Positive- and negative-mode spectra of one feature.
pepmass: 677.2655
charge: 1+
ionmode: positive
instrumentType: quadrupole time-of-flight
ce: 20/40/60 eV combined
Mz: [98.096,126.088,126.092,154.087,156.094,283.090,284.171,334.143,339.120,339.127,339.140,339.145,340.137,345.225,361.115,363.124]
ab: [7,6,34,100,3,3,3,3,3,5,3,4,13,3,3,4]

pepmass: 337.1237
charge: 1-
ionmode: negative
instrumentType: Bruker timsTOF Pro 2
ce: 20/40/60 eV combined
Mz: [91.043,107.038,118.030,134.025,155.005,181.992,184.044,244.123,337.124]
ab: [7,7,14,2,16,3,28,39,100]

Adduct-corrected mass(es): 338.1291 from 677.2655 as [2M+H]+, 338.1310 from 337.1237 as [M-H]-.
FORMULA: C16H22N2O4S
FRAGMENTS: from the [M-H]- precursor, 244.123 C14H16N2O2-; 184.044 C8H10NO2S-; 155.005 C6H5NO2S-; 118.030 C7H4NO-; 107.038 C6H5NO-
SMILES: N(C(=O)CN1CCCCCC1=O)c1ccc(S(=O)(=O)CC)cc1
